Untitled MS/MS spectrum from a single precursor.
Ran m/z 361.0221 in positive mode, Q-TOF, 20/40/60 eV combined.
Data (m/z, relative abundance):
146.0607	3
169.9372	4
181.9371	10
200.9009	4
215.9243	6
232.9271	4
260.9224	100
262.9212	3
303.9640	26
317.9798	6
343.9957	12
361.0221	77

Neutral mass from [M+H]+: 361.0221 - 1.0073 = 360.0148 Da.
The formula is C13H17BrN2O3S (+1.4 ppm, RDBE 6).
Peak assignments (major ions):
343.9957 C13H15BrNO3S+, loss of ammonia (H3N)
303.9640 C10H11BrNO3S+, loss of C3H7N
260.9224 C8H6BrO3S+, loss of C5H12N2
215.9243 C7H5BrOS+, loss of C6H13N2O2
181.9371 C7H3BrO+, loss of C6H15N2O2S
Which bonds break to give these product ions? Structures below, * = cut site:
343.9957 *CCN(CC(*)C)C(=O)c1ccc(Br)c(S(C)(=O)=O)c1
260.9224 *C(=O)c1ccc(Br)c(S(C)(=O)=O)c1
181.9371 *C(=O)c1ccc(Br)c(*)c1
Hence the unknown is O=S(C)(=O)c1cc(C(=O)N2CCNC(C)C2)ccc1Br, corresponding to C13H17BrN2O3S.
Stereochemistry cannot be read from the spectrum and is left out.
